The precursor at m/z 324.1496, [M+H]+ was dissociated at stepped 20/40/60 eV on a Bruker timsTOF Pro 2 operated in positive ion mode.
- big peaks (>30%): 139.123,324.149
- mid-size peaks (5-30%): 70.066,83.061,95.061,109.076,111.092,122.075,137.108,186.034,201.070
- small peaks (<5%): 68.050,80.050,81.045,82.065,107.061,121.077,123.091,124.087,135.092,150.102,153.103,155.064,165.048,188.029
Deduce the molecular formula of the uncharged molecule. C14H21N5O2S. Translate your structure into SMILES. CCc1nn(C)c(CC)c1S(=O)(=O)Nc1nc(C)cc(C)n1.
